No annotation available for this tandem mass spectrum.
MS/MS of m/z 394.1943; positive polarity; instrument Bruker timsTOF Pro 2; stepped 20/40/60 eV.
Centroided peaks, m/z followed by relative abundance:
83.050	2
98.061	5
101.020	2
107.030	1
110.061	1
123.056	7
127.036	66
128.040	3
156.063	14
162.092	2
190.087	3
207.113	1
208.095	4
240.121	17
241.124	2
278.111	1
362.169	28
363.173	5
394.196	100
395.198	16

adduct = [M+H]+
neutral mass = 393.1864
precursor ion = C20H26F2N3O3+
fragments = 362.169 C19H22F2N3O2+, 240.121 C13H16F2NO+, 127.036 C7H5F2+
formula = C20H25F2N3O3
rdbe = 9
groups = methoxy; tertiary amine; benzene ring; piperidine; aryl fluoride
name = 1-[(2,5-difluorophenyl)methyl]-4-methoxy-4-[3-(oxan-4-yl)-1,2,4-oxadiazol-5-yl]piperidine
smiles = COC1(c2nc(C3CCOCC3)no2)CCN(Cc2cc(F)ccc2F)CC1
